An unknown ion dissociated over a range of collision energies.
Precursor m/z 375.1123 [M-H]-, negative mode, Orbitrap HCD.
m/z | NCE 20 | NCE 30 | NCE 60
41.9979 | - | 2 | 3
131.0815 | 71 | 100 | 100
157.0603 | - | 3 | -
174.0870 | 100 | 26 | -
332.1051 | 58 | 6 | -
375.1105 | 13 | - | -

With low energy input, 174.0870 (C6H12N3O3-) is the prominent product ion; with high energy input, 131.0815 (C5H11N2O2-) is.
Q: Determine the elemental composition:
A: C17H20N4O4S
Q: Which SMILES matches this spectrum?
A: NC(=O)NCCCC(NC(=O)Cc1csc(-c2ccccc2)n1)C(=O)O
